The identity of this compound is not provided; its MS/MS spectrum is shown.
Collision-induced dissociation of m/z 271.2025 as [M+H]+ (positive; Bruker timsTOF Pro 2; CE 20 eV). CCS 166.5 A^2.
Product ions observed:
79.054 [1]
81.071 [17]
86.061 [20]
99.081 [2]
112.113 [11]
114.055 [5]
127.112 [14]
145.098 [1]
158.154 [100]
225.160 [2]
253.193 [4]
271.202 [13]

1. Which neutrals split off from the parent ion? H2O (water) to 253.193
2. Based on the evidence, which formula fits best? C14H26N2O3
3. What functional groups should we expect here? amide, alcohol, primary amine
4. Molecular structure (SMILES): CCOC1CC(N(C)C(=O)C2(N)CC(O)C2)C1(C)C
